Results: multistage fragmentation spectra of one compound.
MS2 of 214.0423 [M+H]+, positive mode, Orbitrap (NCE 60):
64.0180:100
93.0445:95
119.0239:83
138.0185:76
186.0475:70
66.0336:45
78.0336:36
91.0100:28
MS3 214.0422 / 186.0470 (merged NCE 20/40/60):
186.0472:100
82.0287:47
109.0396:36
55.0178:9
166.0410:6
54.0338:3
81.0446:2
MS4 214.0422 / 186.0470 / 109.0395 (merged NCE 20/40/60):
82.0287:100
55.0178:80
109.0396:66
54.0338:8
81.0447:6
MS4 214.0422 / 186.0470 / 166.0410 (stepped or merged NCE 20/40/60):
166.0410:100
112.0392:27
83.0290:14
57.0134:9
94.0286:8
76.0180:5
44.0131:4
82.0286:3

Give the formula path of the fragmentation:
C8H6F2N3O2+, minus CO gives C7H6F2N3O+, minus FH gives C7H5FN3O+
Question: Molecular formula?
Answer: C8H5F2N3O2
Question: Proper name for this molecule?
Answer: 3-(difluoromethyl)-[1,2,4]triazolo[4,3-a]pyridine-6-carboxylic acid
Question: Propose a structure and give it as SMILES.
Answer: c1(C(=O)O)ccc2nnc(C(F)F)n2c1
